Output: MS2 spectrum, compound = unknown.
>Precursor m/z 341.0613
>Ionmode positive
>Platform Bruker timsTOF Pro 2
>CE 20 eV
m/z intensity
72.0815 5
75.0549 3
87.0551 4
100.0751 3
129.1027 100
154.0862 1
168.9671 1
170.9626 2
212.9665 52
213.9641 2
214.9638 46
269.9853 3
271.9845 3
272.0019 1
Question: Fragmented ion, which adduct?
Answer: [M+H]+
Question: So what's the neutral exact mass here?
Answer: 340.0535
Question: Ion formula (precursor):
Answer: C13H18BrN4O2+
Question: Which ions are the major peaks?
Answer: 212.9665 C7H6BrN2O+, 129.1027 C6H13N2O+, 100.0751 C5H10NO+, 87.0551 C3H7N2O+, 75.0549 C2H7N2O+, 72.0815 C4H10N+
Question: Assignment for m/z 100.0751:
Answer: C5H10NO+
Question: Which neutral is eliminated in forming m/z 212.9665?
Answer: C6H12N2O
Question: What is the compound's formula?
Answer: C13H17BrN4O2
Question: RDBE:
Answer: 7
Question: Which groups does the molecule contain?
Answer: amide; urea; pyridine; aryl bromide
Question: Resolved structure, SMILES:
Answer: Cc1nc(NC(=O)NCC(=O)NCC2CC2)ccc1Br
Question: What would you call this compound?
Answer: 2-{[(5-bromo-6-methylpyridin-2-yl)carbamoyl]amino}-N-(cyclopropylmethyl)acetamide
